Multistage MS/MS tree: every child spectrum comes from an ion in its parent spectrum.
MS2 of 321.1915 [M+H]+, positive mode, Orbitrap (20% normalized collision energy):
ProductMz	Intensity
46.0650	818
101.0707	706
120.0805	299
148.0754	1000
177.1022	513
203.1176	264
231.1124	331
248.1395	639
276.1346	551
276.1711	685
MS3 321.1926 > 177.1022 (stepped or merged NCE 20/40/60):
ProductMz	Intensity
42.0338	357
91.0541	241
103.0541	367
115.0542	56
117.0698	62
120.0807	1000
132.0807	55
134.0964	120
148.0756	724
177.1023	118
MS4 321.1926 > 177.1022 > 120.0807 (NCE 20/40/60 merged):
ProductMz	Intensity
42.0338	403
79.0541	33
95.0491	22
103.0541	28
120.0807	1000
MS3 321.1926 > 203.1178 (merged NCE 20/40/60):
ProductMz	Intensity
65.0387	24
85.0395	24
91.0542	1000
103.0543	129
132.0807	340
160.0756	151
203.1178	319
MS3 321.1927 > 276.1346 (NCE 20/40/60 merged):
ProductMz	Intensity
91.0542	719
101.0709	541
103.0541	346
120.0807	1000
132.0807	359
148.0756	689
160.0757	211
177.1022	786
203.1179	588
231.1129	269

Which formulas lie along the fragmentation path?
C16H25N4O3+ -(C6H12N2O2)-> C10H13N2O+ -(C2H3NO)-> C8H10N+
C16H25N4O3+ -(C4H10N2O2)-> C12H15N2O+
C16H25N4O3+ -(C2H7N)-> C14H18N3O3+
1. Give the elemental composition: C16H24N4O3
2. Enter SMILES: c1cccc(C(C)(NCC(=O)NC(C)C(=O)N(C)C)C(N)=O)c1
